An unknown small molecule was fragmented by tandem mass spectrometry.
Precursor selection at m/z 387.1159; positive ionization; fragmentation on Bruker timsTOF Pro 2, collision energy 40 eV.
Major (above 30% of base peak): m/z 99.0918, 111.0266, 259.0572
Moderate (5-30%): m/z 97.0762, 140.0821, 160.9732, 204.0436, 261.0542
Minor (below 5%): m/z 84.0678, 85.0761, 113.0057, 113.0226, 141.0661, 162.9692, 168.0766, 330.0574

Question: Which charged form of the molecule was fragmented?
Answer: [M+H]+
Question: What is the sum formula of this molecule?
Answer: C15H22N4O4S2
Question: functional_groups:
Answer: amide, tertiary amine, sulfonamide, urea, piperazine, thiophene
Question: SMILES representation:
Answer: Cc1ccc(S(=O)(=O)N2CCN(CC(=O)NC(=O)NC3CC3)CC2)s1
